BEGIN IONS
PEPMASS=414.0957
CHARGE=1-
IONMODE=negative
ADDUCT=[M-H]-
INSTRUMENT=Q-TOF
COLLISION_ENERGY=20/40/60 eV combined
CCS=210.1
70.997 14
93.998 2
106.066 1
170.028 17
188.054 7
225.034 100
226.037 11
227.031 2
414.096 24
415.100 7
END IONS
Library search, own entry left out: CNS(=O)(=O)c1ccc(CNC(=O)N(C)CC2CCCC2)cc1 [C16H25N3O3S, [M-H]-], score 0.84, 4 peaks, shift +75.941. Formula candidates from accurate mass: C18H15F2N7OS (+0.7 ppm), C20H21N3O3S2 (+1.3 ppm), C9H21ClF3N7O4S (+3.2 ppm), C16H21ClF3NO6 (+4.9 ppm); 205 CHNOPSFCl formulas within 10 ppm. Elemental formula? C20H21N3O3S2. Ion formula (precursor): C20H20N3O3S2-. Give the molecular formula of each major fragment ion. 188.054 C11H10NS-, 170.028 C7H8NO2S-. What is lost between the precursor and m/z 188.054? C9H10N2O3S. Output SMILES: CNS(=O)(=O)c1ccc(CNC(=O)c2sc(Cc3ccccc3)nc2C)cc1. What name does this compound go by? 2-benzyl-4-methyl-N-{[4-(methylsulfamoyl)phenyl]methyl}-1,3-thiazole-5-carboxamide.
